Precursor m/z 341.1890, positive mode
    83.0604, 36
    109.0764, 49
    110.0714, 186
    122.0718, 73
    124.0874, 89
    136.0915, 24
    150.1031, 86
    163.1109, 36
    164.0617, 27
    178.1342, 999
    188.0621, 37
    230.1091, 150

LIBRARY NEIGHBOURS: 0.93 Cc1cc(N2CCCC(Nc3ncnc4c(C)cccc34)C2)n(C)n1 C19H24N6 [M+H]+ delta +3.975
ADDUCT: [M+H]+
NEUTRAL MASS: 340.1812
FORMULA: C18H21FN6
FRAGMENTS: 230.1091 C13H13FN3+; 188.0621 C10H7FN3+; 178.1342 C10H16N3+; 150.1031 C8H12N3+; 124.0874 C6H10N3+; 122.0718 C6H8N3+; 110.0714 C5H8N3+; 109.0764 C6H9N2+
GROUPS: benzene ring; piperidine; pyrazole; pyrimidine; aryl fluoride
SMILES: Cc1cc(N2CCCC(Nc3ncnc4c(F)cccc34)C2)n(C)n1
INSTRUMENT: Bruker timsTOF Pro 2
COLLISION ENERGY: 40 eV
CCS: 178.8
